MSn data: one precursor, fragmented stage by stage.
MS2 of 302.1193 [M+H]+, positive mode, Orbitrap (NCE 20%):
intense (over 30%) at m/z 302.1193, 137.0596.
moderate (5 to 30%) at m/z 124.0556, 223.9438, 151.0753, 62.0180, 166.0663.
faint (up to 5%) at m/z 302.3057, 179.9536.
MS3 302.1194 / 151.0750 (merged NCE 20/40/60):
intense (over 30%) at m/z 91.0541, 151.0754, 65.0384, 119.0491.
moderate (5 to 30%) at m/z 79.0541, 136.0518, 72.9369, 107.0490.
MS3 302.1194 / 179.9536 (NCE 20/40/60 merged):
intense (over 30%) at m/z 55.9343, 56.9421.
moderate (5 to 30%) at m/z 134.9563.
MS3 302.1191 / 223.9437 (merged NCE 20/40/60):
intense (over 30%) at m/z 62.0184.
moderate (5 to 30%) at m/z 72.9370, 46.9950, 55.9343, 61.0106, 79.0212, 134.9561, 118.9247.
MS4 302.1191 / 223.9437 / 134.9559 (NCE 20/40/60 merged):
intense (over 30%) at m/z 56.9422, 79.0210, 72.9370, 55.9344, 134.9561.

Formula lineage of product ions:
C17H17FNO3+, minus C8H6FNO gives C9H11O2+
1. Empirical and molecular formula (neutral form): C17H16FNO3
2. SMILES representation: COc1cccc2c1OC(C)C(=O)N(c1ccccc1F)C2
